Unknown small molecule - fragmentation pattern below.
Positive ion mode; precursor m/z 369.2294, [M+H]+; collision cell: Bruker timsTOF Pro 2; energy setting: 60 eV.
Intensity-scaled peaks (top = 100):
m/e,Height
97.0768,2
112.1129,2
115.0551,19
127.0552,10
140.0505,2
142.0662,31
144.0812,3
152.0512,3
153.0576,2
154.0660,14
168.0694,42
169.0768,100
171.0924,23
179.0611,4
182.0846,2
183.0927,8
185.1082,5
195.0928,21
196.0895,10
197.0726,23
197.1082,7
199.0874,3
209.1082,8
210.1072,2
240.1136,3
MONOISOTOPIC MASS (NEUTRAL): 368.2212
Which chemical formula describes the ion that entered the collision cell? C21H29N4O2+
Key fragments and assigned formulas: 197.0726 C12H9N2O+, 169.0768 C11H9N2+, 168.0694 C11H8N2+
Peak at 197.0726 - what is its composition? C12H9N2O+
Loss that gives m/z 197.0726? C9H20N2O
Formula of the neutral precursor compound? C21H28N4O2
Double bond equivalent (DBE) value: 10
Can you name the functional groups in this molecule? amide; alcohol; tertiary amine; aniline nitrogen; benzene ring; pyridine; piperazine
SMILES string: c1ccc(-c2nccc(C(=O)N3CCN(CC(C)(C)O)CC3C)c2N)cc1
